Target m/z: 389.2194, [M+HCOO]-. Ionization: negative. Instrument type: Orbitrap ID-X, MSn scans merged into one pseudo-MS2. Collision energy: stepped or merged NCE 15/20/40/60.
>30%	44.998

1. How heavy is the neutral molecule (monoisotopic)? 344.2212
2. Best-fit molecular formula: C19H28N4O2
3. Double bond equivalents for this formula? 8
4. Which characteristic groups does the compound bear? amide; pyridine; piperidine; pyrrolidine
5. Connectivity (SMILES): CC(C)C(=O)NC1CCCN(C(=O)c2cccnc2N2CCCC2)C1
